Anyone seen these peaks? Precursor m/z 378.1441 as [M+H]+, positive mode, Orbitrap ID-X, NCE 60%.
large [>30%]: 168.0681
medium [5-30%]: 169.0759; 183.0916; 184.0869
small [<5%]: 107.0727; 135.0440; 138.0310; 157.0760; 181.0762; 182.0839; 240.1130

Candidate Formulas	C13H20F5N3O4 (-1.5 ppm), C21H19N3O4 (-1.9 ppm), C21H25ClFNS (-3.2 ppm), C16H22F3N3O2S (-4.4 ppm); 52 CHNOPSFCl formulas within 5 ppm
Formula	C21H19N3O4
Fragments	184.0869 C11H10N3+, 169.0759 C11H9N2+, 168.0681 C11H8N2+
Smiles	CC(Oc1ccc2c(c1)OCO2)C(=O)NCc1cccnc1-c1ccncc1
